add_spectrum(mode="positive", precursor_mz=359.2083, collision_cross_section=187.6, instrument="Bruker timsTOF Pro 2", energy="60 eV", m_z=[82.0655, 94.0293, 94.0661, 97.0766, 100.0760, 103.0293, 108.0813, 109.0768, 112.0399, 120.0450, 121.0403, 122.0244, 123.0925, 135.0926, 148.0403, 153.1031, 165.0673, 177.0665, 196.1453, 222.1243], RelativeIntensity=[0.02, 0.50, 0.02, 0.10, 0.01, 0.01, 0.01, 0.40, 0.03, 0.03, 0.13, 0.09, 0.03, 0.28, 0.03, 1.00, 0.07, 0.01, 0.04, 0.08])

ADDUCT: [M+H]+
FORMULA: C19H26N4O3
RDBE: 9
SMILES: Cc1cc(C)n(CC2CN(C(=O)c3cccc(OC(C)C)n3)CCO2)n1
